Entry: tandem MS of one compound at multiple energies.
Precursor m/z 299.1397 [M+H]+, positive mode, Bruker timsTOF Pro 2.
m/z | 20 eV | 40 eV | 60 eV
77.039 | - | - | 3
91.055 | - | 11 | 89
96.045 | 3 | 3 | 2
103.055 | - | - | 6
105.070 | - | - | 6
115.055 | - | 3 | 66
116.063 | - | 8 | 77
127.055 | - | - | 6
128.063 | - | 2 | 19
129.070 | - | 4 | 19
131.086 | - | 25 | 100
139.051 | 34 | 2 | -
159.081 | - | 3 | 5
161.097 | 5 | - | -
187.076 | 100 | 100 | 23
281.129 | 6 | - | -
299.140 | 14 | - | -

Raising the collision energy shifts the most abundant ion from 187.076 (C12H11O2+) to 131.086 (C10H11+).
1. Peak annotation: 187.076 C12H11O2+; 139.051 C6H7N2O2+; 131.086 C10H11+; 129.070 C10H9+; 128.063 C10H8+; 116.063 C9H8+; 115.055 C9H7+
2. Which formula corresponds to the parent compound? C17H18N2O3
3. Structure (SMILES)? Cc1ccc(C)c2c(C)c(C(=O)NCCc3ccon3)oc12
4. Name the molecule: 3,4,7-trimethyl-N-[2-(1,2-oxazol-3-yl)ethyl]-1-benzofuran-2-carboxamide
